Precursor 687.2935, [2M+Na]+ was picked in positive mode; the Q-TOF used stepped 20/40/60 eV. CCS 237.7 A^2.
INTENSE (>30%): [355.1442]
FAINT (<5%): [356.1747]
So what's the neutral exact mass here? 332.1536
Molecular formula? C18H21FN2O3
